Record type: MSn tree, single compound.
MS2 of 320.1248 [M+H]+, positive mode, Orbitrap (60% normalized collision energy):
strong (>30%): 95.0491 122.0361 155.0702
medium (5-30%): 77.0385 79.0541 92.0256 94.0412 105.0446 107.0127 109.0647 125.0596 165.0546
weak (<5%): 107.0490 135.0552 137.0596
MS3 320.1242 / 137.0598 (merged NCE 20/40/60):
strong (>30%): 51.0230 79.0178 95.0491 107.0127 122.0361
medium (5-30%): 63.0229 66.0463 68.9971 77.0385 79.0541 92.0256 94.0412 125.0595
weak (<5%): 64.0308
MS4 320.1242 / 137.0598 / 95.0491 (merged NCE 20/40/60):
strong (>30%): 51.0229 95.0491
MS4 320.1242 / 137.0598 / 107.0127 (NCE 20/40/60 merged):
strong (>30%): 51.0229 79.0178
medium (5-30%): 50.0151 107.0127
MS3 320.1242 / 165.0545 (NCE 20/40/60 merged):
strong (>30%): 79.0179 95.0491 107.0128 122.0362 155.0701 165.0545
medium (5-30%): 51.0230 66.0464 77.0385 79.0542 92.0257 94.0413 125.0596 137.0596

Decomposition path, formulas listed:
C15H18N3O5+, minus C7H9N3O3 gives C8H9O2+, minus C2H2O gives C6H7O+
C15H18N3O5+, minus C7H9N3O3 gives C8H9O2+, minus C2H6 gives C6H3O2+
C15H18N3O5+, minus C6H9N3O2 gives C9H9O3+
Question: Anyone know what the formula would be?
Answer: C15H17N3O5
Question: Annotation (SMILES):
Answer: COc1cc(OC)cc(C(=O)N2CCC3(C2)NC(=O)NC3=O)c1
